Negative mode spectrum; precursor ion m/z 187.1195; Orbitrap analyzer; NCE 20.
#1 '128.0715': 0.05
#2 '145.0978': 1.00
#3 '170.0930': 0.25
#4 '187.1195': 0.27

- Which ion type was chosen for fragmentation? [M-H]-
- State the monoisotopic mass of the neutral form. 188.1273
- Candidate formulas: C7H16N4O2 (-2.9 ppm)
- From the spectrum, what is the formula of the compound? C7H16N4O2
- Assign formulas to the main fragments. 170.0930 C7H12N3O2-; 128.0715 C6H10NO2-
- Name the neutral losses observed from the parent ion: H3N (ammonia) to 170.0930
- Assign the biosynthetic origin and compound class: Amino acids and Peptides; Small peptides; Aminoacids
- Propose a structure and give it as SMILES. NC(N)=NCCCCC(N)C(=O)O
- Compound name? L-Homoarginine
- Most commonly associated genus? Lathyrus
